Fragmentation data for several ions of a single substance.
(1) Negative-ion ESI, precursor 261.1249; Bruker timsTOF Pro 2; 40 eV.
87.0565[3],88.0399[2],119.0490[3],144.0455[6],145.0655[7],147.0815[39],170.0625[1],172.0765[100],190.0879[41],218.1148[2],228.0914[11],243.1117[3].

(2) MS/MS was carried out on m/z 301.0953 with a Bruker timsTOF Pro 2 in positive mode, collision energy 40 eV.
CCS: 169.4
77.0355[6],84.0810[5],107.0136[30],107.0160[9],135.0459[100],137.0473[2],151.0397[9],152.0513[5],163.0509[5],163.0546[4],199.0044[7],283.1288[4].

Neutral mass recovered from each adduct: 262.1322 from 261.1249 as [M-H]-, 262.1321 from 301.0953 as [M+K]+.
formula	C14H18N2O3
fragments	from the [M+K]+ precursor, 199.0044 C9H6KNO2+; 163.0509 C8H7N2O2+; 135.0459 C8H7O2+
smiles	CN(CC(N)=O)C(=O)c1cc2c(cc1O)CCCC2
